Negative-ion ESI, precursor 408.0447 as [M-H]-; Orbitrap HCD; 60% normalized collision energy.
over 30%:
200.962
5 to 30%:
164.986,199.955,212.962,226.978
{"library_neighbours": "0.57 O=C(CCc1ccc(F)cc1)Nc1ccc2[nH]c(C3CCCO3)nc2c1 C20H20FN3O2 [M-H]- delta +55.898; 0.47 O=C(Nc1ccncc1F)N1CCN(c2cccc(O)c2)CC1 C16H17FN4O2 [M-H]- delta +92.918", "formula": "C19H18Cl3N3O", "fragments": "226.978 C9H5Cl2N2O-; 212.962 C8H3Cl2N2O-; 200.962 C7H3Cl2N2O-; 164.986 C7H2ClN2O-", "groups": "tertiary amine, benzene ring, piperidine, imidazole, aryl chloride", "smiles": "O=c1[nH]c2cc(Cl)c(Cl)cc2n1C1CCN(Cc2ccc(Cl)cc2)CC1"}
